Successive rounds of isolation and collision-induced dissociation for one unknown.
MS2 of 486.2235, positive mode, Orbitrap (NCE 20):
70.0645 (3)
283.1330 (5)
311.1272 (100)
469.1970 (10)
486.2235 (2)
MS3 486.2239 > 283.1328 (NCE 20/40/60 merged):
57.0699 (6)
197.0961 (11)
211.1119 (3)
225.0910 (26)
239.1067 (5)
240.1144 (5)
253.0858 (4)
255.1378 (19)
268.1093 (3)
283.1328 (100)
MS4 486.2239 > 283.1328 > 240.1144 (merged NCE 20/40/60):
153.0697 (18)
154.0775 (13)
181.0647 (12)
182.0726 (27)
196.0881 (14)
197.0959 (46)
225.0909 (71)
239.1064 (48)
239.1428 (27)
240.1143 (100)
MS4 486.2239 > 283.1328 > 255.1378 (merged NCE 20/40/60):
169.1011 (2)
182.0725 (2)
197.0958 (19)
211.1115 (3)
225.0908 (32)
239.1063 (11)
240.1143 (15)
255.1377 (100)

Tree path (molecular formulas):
C25H32N3O7+ -(C7H13N3O4)-> C18H19O3+ -(C2H3O)-> C16H16O2+
C25H32N3O7+ -(C7H13N3O4)-> C18H19O3+ -(CO)-> C17H19O2+
- Ionized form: [M+H]+
- Predicted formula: C25H31N3O7
- Chemical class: Phenylpropanoids and polyketides > Coumarins and derivatives
- Connectivity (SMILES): Cc1c(CC(=O)NC(CCCNC(N)=O)C(=O)O)c(=O)oc2c(C)c3occ(C(C)(C)C)c3cc12
- Record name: EiM07-29236
